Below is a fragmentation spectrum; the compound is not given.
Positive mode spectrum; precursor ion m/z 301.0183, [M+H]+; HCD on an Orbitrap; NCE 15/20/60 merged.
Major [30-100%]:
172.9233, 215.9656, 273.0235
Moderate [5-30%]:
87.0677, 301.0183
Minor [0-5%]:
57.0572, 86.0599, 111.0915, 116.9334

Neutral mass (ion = [M+H]+): 301.0183 - 1.0073 = 300.0110 Da.
The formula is C11H13BrN2O3 (+0.2 ppm, RDBE 6).
The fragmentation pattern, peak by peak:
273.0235 C10H14BrN2O2+, loss of carbon monoxide (CO)
215.9656 C7H7BrNO2+, loss of C4H7NO
172.9233 C5H2BrO2+, loss of C6H12N2O
87.0677 C4H9NO+, loss of C7H5BrNO2
86.0599 C4H8NO+, loss of C7H6BrNO2
57.0572 C3H7N+, loss of C8H7BrNO3
Pieces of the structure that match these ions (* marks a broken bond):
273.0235 *NCCN(C(=O)c1ccc(Br)o1)C(*)CC
215.9656 *CCN(*)C(=O)c1ccc(Br)o1
172.9233 *C(=O)c1ccc(Br)o1
87.0677 *NC(=O)C(*)CC
Identified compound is 4-[(5-bromofuran-2-yl)carbonyl]-3-ethylpiperazin-2-one; C11H13BrN2O3; CCC1C(=O)NCCN1C(=O)c1ccc(Br)o1
